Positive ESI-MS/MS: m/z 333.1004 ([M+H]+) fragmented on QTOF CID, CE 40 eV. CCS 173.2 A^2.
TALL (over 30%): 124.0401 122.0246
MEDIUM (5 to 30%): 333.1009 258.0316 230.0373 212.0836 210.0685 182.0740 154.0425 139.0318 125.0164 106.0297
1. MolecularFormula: C17H17ClN2O3
2. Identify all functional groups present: amide, phenol, benzene ring, pyridine, morpholine, aryl chloride
3. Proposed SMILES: CC1COC(c2ccccc2Cl)CN1C(=O)c1ccc(O)nc1
